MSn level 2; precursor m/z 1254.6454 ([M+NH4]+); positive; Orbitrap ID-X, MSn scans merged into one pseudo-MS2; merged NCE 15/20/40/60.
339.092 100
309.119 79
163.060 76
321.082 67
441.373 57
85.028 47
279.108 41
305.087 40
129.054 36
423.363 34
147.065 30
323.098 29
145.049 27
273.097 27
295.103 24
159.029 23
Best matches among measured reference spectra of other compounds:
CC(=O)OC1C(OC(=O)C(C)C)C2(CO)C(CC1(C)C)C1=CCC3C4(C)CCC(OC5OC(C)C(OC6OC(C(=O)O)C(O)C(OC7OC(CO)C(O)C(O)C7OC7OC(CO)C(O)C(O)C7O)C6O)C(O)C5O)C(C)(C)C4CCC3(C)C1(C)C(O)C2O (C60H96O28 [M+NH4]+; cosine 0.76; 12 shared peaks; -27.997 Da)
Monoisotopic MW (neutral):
1236.6139
Best-fit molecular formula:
C59H96O27
What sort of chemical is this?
Terpene glycosides
Classify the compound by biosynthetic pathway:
Terpenoids; Triterpenoids
Which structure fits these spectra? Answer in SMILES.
C1(OC2OC(C(=O)O)C(O)C(OC3OC(CO)C(O)C(O)C3OC3OC(C)C(O)C(O)C3O)C2OC2OC(CO)C(OC3OCC(O)C(O)C3O)C(O)C2O)CCC2(C)C(CCC3(C)C2CCC24OCC5(CCC(C)(C)CC52)C(O)CC34C)C1(C)C
Structure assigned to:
Primulic acid 2
